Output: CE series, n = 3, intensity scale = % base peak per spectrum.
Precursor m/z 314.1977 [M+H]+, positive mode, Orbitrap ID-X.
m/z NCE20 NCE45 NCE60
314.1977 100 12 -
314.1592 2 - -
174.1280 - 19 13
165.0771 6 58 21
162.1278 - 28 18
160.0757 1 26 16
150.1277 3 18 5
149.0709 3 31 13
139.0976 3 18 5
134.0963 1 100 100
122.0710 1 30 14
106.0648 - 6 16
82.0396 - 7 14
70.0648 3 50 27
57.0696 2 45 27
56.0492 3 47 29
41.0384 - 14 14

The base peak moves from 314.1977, C17H24N5O+, at the lowest energy to 134.0963, C9H12N+, at the highest.
Major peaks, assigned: 165.0771 C7H9N4O+, 160.0757 C10H10NO+, 150.1277 C10H16N+, 149.0709 C8H9N2O+, 139.0976 C6H11N4+, 134.0963 C9H12N+, 122.0710 C6H8N3+, 82.0396 C3H4N3+. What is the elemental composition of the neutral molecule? C17H23N5O. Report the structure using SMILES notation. CC(C)(C)c1ccc(NC(=O)N2CC(Cn3ccnn3)C2)cc1.
